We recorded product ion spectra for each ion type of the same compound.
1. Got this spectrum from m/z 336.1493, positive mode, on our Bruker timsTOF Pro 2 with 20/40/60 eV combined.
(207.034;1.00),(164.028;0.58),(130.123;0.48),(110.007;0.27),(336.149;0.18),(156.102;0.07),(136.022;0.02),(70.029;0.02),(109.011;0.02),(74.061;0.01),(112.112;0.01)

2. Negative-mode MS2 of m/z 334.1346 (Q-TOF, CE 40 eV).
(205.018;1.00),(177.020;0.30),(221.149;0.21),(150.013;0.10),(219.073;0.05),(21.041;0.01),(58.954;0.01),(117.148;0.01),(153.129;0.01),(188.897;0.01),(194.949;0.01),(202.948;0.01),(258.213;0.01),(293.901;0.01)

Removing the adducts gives 335.1420 from 336.1493 as [M+H]+; 335.1419 from 334.1346 as [M-H]-.
- What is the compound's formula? C15H21N5O2S
- Fragmentation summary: from the [M+H]+ precursor, 207.034 C8H7N4OS+, 164.028 C7H6N3S+, 156.102 C8H14NO2+, 130.123 C7H16NO+
- What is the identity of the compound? 2-propyl-N-{[3-(thiophen-2-yl)-1H-1,2,4-triazol-5-yl]methyl}morpholine-4-carboxamide
- Give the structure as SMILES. CCCC1CN(C(=O)NCc2nc(-c3cccs3)n[nH]2)CCO1
